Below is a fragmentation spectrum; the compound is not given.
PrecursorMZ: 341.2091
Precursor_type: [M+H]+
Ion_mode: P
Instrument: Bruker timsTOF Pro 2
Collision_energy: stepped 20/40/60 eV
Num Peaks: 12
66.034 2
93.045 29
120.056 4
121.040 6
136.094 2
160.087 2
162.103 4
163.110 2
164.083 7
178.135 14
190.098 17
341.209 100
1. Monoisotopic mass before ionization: 340.2012
2. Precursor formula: C18H25N6O+
3. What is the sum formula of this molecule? C18H24N6O
4. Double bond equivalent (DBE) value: 10
5. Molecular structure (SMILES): Cc1cnc(C(=O)N2CCN(c3cc(C)nc(C(C)C)n3)CC2)cn1
